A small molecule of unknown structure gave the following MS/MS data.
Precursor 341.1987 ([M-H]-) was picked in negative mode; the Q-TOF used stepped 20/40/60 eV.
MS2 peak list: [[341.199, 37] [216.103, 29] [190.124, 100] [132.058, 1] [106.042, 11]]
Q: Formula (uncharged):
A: C19H26N4O2
Q: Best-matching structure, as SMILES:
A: Cc1nn(C)c(C)c1NC(=O)N1CCCCC1Cc1ccc(O)cc1
